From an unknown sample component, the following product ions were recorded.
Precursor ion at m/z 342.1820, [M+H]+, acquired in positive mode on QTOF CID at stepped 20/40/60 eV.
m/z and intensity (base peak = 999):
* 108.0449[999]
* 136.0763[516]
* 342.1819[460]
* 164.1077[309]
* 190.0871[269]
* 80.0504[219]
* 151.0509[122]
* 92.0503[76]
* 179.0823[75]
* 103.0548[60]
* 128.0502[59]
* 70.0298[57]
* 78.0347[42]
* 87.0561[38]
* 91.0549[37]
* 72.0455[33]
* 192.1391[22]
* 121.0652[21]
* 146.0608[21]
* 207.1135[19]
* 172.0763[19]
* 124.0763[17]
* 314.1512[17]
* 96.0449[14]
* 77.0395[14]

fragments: 190.0871 C11H12NO2+; 179.0823 C9H11N2O2+; 164.1077 C10H14NO+; 151.0509 C7H7N2O2+; 136.0763 C8H10NO+; 108.0449 C6H6NO+; 92.0503 C6H6N+; 80.0504 C5H6N+
formula: C19H23N3O3
rdbe: 10
smiles: CCOc1ncccc1CNC(=O)N1CCOCC1c1ccccc1
